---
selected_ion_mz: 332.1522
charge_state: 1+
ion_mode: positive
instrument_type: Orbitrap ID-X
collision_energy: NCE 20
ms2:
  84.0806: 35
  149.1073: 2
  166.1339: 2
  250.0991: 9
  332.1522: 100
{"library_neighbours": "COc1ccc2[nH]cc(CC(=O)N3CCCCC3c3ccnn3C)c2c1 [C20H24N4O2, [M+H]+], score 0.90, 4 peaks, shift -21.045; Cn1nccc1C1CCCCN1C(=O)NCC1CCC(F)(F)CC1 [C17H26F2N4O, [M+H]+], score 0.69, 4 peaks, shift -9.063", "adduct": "[M+H]+", "candidate_formulas": "C18H22ClN3O (-0.7 ppm), C11H21F4N5S (-1.4 ppm), C10H24Cl2FN7 (-1.5 ppm), C19H17N5O (+4.9 ppm); 19 CHNOPSFCl formulas within 5 ppm", "formula": "C18H22ClN3O", "diagnostic_ions": "84.0806 = tetrahydropyridinium (piperidine type)", "groups": "amide; benzene ring; piperidine; pyrazole; aryl chloride", "smiles": "Cn1nccc1C1CCCCN1C(=O)CCc1cccc(Cl)c1"}
